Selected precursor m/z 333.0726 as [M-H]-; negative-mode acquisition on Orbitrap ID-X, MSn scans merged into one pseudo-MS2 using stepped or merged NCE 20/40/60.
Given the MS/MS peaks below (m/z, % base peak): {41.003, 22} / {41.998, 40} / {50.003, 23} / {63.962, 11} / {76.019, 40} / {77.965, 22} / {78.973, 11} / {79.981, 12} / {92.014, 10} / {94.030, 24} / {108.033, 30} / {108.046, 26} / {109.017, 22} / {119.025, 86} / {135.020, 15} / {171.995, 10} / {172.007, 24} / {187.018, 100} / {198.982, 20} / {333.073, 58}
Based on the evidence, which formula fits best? C13H16F2N2O4S. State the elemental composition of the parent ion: C13H15F2N2O4S-. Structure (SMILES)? COc1ccc(S(=O)(=O)NC(=O)C2CCC(F)(F)CC2)cn1.
